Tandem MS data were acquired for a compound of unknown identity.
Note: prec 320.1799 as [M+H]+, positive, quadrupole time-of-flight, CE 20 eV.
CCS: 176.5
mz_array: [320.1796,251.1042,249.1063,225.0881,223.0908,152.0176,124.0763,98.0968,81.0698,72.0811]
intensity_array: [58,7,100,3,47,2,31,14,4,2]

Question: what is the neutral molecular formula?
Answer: C17H25N3OS
Question: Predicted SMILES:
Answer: C1CC12CCCN2C(=O)NCC(c1ccsc1)N1CCCC1
